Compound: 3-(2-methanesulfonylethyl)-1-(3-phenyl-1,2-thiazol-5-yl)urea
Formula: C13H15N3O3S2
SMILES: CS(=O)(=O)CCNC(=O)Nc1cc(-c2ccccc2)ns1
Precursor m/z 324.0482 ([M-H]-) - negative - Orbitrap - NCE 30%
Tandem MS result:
41.9979;347 [CNO-]
78.9851;186
175.0322;999
